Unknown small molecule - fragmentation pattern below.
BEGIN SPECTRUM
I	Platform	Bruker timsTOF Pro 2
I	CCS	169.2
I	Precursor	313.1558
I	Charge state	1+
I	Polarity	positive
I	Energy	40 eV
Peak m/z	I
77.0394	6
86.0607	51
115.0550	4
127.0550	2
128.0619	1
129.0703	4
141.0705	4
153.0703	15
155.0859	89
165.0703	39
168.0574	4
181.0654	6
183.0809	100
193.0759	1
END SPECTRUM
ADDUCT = [M+H]+
FORMULA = C18H20N2O3
SMILES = O=C(NCc1ccccc1Oc1ccccc1)C1COCCN1
